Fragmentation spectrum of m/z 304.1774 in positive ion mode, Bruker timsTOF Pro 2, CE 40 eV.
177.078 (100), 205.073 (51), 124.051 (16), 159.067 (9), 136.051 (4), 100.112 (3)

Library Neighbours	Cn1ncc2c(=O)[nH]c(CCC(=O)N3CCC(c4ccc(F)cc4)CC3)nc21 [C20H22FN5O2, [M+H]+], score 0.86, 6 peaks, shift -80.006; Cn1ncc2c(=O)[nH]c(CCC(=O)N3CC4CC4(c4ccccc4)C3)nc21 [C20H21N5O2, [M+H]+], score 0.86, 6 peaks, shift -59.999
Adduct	[M+H]+
Candidate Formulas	C7H23ClFN9O (+1.0 ppm), C12H22FN5O3 (-1.8 ppm), C15H21N5O2 (+2.0 ppm), C12H25ClF3N3 (+4.0 ppm); 14 CHNOPSFCl formulas within 10 ppm
Formula	C15H21N5O2
Fragments	205.073 C9H9N4O2+, 177.078 C8H9N4O+, 159.067 C8H7N4+, 100.112 C6H14N+
Smiles	CCN(C(=O)CCc1nc2c(cnn2C)c(=O)[nH]1)C1CCC1
Name	N-cyclobutyl-N-ethyl-3-{1-methyl-4-oxo-1H,4H,5H-pyrazolo[3,4-d]pyrimidin-6-yl}propanamide
